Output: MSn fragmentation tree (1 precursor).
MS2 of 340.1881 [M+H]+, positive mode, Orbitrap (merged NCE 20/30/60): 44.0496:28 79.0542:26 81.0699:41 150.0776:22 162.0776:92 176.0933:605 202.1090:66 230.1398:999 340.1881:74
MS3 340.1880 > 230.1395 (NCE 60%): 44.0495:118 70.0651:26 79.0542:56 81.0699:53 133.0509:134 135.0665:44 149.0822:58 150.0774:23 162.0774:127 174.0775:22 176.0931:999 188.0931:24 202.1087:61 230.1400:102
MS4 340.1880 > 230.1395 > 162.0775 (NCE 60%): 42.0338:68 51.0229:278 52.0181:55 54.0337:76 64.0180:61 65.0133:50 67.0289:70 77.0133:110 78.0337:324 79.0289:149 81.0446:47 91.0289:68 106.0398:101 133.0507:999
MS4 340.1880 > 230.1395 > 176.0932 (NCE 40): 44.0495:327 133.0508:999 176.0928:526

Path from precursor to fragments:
C17H22N7O+ -(C5H6N2O)-> C12H16N5+ -(C5H8)-> C7H8N5+
C17H22N7O+ -(C5H6N2O)-> C12H16N5+ -(C4H6)-> C8H10N5+
Question: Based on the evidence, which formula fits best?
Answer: C17H21N7O
Question: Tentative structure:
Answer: Cc1cnc(OCC2CCCN(c3ncnc4c3cnn4C)C2)nc1
